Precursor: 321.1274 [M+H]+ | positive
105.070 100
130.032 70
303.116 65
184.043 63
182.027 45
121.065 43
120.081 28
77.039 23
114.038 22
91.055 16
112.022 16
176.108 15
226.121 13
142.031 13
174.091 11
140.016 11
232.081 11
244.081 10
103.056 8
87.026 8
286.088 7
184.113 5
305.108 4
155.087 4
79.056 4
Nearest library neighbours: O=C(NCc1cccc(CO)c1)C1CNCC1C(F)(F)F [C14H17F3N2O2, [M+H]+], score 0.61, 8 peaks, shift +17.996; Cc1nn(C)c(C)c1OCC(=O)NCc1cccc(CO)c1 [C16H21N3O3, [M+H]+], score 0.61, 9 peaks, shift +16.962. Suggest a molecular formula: C16H20N2O3S. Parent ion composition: C16H21N2O3S+. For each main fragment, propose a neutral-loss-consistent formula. 303.116 C16H19N2O2S+; 130.032 C5H8NOS+; 105.070 C8H9+. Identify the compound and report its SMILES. Cc1sc(=O)n(CCC(=O)NCc2cccc(CO)c2)c1C. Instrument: Bruker timsTOF Pro 2. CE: stepped 20/40/60 eV. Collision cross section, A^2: 175.0.
